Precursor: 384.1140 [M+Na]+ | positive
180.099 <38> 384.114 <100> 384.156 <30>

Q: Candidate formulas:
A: C13H20F5N3OS (+0.2 ppm), C21H19N3OS (-0.3 ppm), C17H22ClF2NO3 (-2.3 ppm), C18H20FN3O2S (-3.5 ppm); 45 CHNOPSFCl formulas within 5 ppm
Q: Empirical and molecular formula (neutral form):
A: C18H20FN3O2S
Q: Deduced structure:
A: c1(CCC(=O)NC2CCCC2)csc(NC(=O)c2ccc(F)cc2)n1
Q: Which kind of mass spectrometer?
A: Orbitrap ID-X
Q: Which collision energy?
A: NCE 20%
